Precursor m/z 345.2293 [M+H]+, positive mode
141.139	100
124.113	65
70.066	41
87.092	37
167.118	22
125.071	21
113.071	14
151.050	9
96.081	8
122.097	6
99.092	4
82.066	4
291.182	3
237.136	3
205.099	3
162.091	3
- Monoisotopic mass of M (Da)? 344.2212
- Anyone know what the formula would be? C19H28N4O2
- Structure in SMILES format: O=C(NCc1ccnc(OCC2CC2)c1)NC1CCN(CC2CC2)C1
- Which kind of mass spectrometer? Bruker timsTOF Pro 2
- Energy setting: 40 eV
- CCS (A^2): 191.5
